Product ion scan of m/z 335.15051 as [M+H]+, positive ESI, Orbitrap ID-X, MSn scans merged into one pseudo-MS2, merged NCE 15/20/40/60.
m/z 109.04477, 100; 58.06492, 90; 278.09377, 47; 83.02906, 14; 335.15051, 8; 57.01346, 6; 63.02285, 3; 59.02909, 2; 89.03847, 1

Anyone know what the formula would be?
C16H19FN4O3
Annotated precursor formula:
C16H20FN4O3+
Assign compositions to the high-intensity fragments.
278.09377 C13H13FN3O3+; 109.04477 C7H6F+; 58.06492 C3H8N+
Hallmark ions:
109.04477 = fluorobenzyl
Elucidated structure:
n1c(C(=O)NCc2ccc(F)cc2)c(O)c(=O)n(C)c1C(C)(C)N
